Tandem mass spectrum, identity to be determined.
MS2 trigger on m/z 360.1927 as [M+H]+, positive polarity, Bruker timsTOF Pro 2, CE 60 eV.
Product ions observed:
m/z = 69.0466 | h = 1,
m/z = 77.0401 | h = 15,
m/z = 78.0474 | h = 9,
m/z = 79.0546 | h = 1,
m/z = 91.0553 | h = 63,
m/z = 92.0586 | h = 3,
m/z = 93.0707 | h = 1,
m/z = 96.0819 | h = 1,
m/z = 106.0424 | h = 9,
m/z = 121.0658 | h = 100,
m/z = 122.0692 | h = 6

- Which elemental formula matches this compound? C19H25N3O4
- Functional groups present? amide, alcohol, methoxy, benzene ring, imidazole
- Translate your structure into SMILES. COc1cccc(COCC(=O)NC2CC(Cn3ccnc3)CC2O)c1
- Chemical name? rac-N-[(1R,2R)-2-hydroxy-4-[(1H-imidazol-1-yl)methyl]cyclopentyl]-2-[(3-methoxyphenyl)methoxy]acetamide
